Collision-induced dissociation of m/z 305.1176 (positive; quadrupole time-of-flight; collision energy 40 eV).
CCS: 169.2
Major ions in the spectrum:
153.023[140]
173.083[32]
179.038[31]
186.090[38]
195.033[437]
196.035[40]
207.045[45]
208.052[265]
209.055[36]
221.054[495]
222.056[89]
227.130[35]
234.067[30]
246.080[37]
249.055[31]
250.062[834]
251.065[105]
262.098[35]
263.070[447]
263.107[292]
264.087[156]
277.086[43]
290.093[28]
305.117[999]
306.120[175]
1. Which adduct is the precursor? [M+H]+
2. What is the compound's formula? C15H17ClN4O
3. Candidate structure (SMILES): CC(=O)Nc1ccc(Cl)c(-c2nnc3n2CCCCC3)c1
